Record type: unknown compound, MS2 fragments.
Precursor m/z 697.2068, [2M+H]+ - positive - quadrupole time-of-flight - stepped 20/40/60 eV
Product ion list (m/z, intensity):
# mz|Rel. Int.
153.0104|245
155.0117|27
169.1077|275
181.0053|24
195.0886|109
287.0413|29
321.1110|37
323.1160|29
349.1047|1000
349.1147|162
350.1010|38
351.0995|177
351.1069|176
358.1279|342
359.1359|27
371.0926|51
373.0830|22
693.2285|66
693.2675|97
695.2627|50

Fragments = 321.1110 C15H18ClN4O2+, 169.1077 C7H13N4O+, 153.0104 C8H6ClO+
Formula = C16H17ClN4O3
Smiles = O=C(C1Cc2cc(Cl)ccc2O1)N1CCC(c2nc(=O)[nH][nH]2)CC1
